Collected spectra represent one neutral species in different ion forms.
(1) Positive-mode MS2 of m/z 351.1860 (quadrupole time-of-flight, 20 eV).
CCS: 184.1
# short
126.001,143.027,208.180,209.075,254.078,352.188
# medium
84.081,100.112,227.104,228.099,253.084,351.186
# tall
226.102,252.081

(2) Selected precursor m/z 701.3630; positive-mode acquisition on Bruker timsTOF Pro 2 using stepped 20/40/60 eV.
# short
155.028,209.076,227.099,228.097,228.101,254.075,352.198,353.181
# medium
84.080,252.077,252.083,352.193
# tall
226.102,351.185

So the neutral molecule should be 350.1787 from 351.1860 as [M+H]+, 350.1779 from 701.3630 as [2M+H]+.
{"formula": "C17H26N4O2S", "fragments": "from the [2M+H]+ precursor, 351.185 C17H27N4O2S+, 226.102 C10H16N3OS+, 84.080 C5H10N+", "smiles": "Cc1nc(C(=O)N2CCC(NC(=O)NC3CCCCC3)CC2)cs1"}
